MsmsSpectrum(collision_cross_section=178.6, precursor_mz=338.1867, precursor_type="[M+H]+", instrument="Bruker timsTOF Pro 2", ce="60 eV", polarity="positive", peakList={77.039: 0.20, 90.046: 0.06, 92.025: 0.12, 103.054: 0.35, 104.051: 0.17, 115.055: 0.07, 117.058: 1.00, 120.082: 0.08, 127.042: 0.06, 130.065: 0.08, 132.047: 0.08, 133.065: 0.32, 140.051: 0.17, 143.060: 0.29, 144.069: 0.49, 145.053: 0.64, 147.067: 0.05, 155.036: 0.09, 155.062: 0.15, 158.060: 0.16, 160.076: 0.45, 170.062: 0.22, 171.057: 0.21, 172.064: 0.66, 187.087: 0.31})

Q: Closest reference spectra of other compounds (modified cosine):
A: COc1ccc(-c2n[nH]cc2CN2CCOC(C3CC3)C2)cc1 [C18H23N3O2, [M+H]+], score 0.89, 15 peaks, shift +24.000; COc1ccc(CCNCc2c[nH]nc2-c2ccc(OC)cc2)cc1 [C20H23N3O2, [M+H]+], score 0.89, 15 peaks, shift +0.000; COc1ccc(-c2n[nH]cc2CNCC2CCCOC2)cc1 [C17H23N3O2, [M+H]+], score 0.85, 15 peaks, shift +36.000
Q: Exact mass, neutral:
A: 337.1790
Q: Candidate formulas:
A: C20H23N3O2 (+1.2 ppm), C19H28ClNO2 (-4.3 ppm), C14H25F2N3O4 (-5.6 ppm); 30 CHNOPSFCl formulas within 10 ppm
Q: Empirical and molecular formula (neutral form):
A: C20H23N3O2
Q: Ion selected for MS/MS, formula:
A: C20H24N3O2+
Q: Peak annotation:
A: 172.064 C10H8N2O+, 144.069 C9H8N2+, 133.065 C9H9O+, 117.058 C8H7N+, 103.054 C8H7+
Q: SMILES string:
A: C(NCc1c[nH]nc1-c1ccc(OC)cc1)C(OC)c1ccccc1
